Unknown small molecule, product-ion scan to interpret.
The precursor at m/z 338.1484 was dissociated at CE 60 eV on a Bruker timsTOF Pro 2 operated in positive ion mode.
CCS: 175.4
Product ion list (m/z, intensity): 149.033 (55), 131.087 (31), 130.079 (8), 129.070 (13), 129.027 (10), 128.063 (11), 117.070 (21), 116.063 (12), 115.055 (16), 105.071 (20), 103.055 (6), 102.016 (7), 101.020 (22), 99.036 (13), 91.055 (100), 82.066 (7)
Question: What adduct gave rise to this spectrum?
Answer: [M+H]+
Question: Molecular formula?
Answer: C17H18F3N3O
Question: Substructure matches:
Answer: amide, benzene ring, pyrrolidine, pyrazole, trifluoromethyl
Question: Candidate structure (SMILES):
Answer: O=C(Cn1ccc(C(F)(F)F)n1)N1CCC(Cc2ccccc2)C1
